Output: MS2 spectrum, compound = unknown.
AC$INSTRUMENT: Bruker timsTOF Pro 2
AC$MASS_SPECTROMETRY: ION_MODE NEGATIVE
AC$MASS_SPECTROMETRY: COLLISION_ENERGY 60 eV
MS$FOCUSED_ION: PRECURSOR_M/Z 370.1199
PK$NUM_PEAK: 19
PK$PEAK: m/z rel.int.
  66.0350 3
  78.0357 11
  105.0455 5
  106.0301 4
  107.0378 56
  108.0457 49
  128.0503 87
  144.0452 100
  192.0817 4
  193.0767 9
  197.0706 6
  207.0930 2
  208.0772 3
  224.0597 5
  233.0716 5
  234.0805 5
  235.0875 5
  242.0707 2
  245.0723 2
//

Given [M-H]-, one obtains M = 370.1199 + 1.0073 = 371.1272 Da.
Even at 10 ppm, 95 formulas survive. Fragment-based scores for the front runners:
C22H17N3O3 +0.5 ppm, 98%
C15H17N9OS -1.3 ppm, 100%
C12H15F2N9O3 +1.6 ppm, 100%
C19H18FN3O4 -2.6 ppm, 100%
Equal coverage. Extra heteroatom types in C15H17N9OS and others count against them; C22H17N3O3 stands (+0.5 ppm, RDBE 16).
Annotated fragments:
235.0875 C15H11N2O-, loss of C7H5NO2
234.0805 C15H10N2O-, loss of C7H6NO2
197.0706 C12H9N2O-, loss of C10H7NO2
193.0767 C13H9N2-, loss of C9H7NO3
144.0452 C9H6NO-, loss of C13H10N2O2
128.0503 C9H6N-, loss of C13H10N2O3
108.0457 C6H6NO-, loss of C16H10N2O2
107.0378 C6H5NO-, loss of C16H11N2O2
78.0357 C5H4N-, loss of C17H12N2O3
Putative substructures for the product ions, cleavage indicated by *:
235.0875 *Nc1ccc(Oc2ccnc3ccccc23)cc1
234.0805 *Nc1ccc(Oc2ccnc3ccccc23)cc1
144.0452 *Oc1ccnc2ccccc12
128.0503 *c1ccnc2ccccc12
Formula C22H17N3O3 - structure Cc1ccc(C(=O)Nc2ccc(Oc3ccnc4ccccc34)cc2)c(=O)[nH]1.
Some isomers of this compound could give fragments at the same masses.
